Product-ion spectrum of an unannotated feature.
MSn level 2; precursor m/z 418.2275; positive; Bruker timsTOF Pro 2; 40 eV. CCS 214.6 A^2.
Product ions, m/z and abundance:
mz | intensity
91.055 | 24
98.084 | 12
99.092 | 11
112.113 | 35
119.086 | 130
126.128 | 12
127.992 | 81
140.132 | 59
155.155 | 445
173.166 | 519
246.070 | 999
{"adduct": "[M+H]+", "formula": "C21H31N5O2S", "smiles": "C(C)(C)(c1ccccc1)c1nnc(NC(=O)N2CCN(CC(C)(C)O)CC2C)s1"}
